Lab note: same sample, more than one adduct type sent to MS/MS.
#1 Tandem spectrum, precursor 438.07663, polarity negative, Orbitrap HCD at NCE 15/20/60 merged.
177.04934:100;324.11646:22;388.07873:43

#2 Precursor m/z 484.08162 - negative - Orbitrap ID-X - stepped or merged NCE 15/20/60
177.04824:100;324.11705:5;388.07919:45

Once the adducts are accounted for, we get 439.0839 from 438.07663 as [M-H]-; 439.0834 from 484.08162 as [M+HCOO]-.
Q: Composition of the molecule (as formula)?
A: C19H19F2N3O3S2
Q: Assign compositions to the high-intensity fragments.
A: from the [M-H]- precursor, 388.07873 C18H18N3O3S2-, 177.04934 C9H9N2S-
Q: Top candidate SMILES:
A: Cc1nn(CCNC(=O)c2ccccc2S(=O)(=O)C(F)F)c(C)c1-c1ccsc1
